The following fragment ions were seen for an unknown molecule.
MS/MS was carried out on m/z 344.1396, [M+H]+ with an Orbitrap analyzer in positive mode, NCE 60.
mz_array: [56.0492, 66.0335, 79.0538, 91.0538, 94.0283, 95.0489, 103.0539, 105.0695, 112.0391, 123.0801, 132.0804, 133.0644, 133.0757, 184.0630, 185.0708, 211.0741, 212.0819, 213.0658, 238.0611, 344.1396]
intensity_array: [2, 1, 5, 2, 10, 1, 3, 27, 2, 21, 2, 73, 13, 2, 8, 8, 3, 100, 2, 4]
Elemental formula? C21H17N3O2. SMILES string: Cc1cc(C)cc(C(=O)Nc2ccc(-c3nc4ncccc4o3)cc2)c1.
